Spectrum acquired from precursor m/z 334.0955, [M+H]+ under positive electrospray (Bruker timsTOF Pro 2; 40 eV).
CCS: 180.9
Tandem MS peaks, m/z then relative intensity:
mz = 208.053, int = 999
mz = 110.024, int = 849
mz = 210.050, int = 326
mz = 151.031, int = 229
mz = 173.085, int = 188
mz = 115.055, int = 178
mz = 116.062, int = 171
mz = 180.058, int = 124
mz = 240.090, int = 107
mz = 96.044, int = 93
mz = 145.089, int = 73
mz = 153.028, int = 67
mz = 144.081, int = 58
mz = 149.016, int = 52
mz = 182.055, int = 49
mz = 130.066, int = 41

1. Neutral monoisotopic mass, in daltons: 333.0880
2. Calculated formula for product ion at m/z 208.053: C11H11ClNO+
3. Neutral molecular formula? C16H16ClN3O3
4. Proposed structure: Cc1ocnc1C(=O)NC1CC(=O)N(C)C1c1ccc(Cl)cc1
